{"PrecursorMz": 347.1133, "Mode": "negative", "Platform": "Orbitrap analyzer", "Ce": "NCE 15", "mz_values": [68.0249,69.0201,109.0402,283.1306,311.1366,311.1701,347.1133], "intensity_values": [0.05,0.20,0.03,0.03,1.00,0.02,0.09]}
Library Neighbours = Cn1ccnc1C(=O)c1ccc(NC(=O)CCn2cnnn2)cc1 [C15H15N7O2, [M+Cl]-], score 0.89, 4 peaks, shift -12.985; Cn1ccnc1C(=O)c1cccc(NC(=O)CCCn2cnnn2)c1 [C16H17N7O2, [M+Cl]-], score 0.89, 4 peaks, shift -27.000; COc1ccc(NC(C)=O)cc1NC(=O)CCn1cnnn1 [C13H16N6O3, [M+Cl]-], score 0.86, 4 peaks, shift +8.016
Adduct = [M+Cl]-
Candidate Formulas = C12H26FN2O2PS (+0.8 ppm), C10H21FN4O6 (-2.0 ppm), C14H16N8O (-2.6 ppm), C16H19F3N2O (-3.4 ppm); 17 CHNOPSFCl formulas within 5 ppm
Formula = C14H16N8O
Precursor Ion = C14H16ClN8O-
Smiles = O=C(CCCn1cnnn1)Nc1ccc(Cn2cncn2)cc1
